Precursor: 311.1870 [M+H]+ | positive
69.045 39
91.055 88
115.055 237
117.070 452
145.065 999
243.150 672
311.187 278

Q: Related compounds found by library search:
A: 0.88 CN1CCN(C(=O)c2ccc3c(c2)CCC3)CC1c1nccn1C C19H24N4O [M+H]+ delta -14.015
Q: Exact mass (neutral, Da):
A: 310.1794
Q: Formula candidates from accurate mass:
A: C18H22N4O (+1.2 ppm), C14H27FO6 (+1.8 ppm), C8H23FN10S (-4.7 ppm), C17H26O5 (+5.5 ppm), C12H24F2N4O3 (-6.2 ppm); 23 CHNOPSFCl formulas within 10 ppm
Q: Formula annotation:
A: C18H22N4O
Q: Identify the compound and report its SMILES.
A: CN1CCN(C(=O)c2cccc3c2CCC3)CC1c1ncc[nH]1
Q: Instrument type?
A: Bruker timsTOF Pro 2
Q: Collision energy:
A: 20/40/60 eV combined
Q: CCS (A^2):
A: 173.4
